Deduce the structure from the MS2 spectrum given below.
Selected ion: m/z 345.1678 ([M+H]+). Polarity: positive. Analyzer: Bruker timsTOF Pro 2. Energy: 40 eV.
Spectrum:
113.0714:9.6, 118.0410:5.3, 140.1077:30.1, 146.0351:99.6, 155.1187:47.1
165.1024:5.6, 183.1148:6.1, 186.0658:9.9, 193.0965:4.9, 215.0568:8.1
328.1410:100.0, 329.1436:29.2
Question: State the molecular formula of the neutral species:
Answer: C16H20N6O3
Question: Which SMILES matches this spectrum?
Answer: CC1(C)C(=O)N(CC)CCN1C(=O)c1ccnc2c(C(N)=O)cnn12
